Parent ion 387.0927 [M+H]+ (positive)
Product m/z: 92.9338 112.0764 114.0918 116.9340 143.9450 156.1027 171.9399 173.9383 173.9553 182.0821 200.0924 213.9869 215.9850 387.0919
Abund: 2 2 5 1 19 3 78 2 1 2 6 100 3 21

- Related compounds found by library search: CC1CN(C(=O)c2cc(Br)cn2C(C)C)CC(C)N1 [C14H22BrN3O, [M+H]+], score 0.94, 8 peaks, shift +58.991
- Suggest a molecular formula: C16H23BrN2O4
- Fragment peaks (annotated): 213.9869 C8H9BrNO+; 200.0924 C9H14NO4+; 171.9399 C5H3BrNO+; 143.9450 C4H3BrN+; 114.0918 C6H12NO+
- Deduced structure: O=C(c1cc(Br)cn1C(C)C)N(CCC(=O)O)CC1CCCO1
- Instrument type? Bruker timsTOF Pro 2
- Energy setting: stepped 20/40/60 eV
- CCS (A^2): 182.4
